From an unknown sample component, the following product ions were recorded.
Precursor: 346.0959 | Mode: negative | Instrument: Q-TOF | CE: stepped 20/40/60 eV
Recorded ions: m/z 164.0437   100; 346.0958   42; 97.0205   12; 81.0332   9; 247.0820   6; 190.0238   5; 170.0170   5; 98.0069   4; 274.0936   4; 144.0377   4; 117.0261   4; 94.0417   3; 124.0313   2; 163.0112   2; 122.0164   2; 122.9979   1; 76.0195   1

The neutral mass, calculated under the [M-H]- assumption, is 346.0959 + 1.0073 = 347.1032 Da.
Taking C13H16F3N5OS from the 79 candidates at 10 ppm (+1.2 ppm error, RDBE 7).
Taking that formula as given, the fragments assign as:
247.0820 C9H10F3N4O-, loss of C4H5NS
190.0238 C6H3F3N3O-, loss of C7H12N2S
170.0170 C6H2F2N3O-, loss of C7H13FN2S
164.0437 C5H5F3N3-, loss of C8H10N2OS
144.0377 C5H4F2N3-, loss of C8H11FN2OS
98.0069 C4H4NS-, loss of C9H11F3N4O
Which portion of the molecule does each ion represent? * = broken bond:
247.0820 *C(C)(C)NC(=O)Nc1cnn(CC(F)(F)F)c1
190.0238 *C(=O)Nc1cnn(CC(F)(F)F)c1
164.0437 *Nc1cnn(CC(F)(F)F)c1
98.0069 *c1ncc(C)s1
This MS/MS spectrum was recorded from Cc1cnc(C(C)(C)NC(=O)Nc2cnn(CC(F)(F)F)c2)s1, which has the formula C13H16F3N5OS.
